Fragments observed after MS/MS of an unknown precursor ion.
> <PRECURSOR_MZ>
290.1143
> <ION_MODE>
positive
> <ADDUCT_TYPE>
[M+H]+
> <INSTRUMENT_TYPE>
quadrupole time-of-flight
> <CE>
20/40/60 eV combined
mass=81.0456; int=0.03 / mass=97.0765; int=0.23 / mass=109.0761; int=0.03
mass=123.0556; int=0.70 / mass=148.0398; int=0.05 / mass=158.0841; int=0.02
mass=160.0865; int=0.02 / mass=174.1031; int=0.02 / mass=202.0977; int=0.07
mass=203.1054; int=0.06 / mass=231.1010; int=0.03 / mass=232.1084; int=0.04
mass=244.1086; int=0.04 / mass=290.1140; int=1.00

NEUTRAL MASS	289.1063
PRECURSOR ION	C14H16N3O4+
FRAGMENTS	244.1086 C13H14N3O2+, 202.0977 C11H12N3O+, 148.0398 C8H6NO2+, 123.0556 C6H7N2O+, 97.0765 C5H9N2+
NEUTRAL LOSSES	CH2O2 (formic acid (or H2O + CO)) to 244.1086
FORMULA	C14H15N3O4
RDBE	9
GROUPS	carboxylic acid; amide; benzene ring; pyrazole
SMILES	Cc1cc(C(=O)Nc2cccc(OCC(=O)O)c2)n(C)n1
